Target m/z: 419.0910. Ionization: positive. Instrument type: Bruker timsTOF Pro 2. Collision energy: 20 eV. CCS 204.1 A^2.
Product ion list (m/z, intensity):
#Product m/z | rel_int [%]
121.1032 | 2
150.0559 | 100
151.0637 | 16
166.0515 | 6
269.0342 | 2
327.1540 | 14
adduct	[M+H]+
formula	C19H18N2O7S
fragments	151.0637 C8H9NO2+; 150.0559 C8H8NO2+
smiles	c1cc2c(cc1NS(=O)(=O)c1ccc(N3CC(C(=O)O)CC3=O)cc1)OCCO2
